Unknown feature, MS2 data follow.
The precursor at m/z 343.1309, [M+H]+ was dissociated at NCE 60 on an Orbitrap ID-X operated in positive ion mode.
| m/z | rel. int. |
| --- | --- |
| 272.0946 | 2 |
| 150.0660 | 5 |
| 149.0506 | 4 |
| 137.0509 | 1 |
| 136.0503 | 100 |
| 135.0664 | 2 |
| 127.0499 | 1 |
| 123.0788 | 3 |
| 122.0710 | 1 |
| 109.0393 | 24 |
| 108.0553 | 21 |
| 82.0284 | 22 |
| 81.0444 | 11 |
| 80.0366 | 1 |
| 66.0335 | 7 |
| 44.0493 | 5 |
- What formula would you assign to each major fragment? 108.0553 C5H6N3+; 82.0284 C4H4NO+; 81.0444 C4H5N2+
- Which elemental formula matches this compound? C16H15FN6O2
- Number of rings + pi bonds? 12
- Contained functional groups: amide; aniline nitrogen; benzene ring; pyrimidine; aryl fluoride
- Candidate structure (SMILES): CNC(=O)CN(C)c1ncncc1-c1nc(-c2ccccc2F)no1
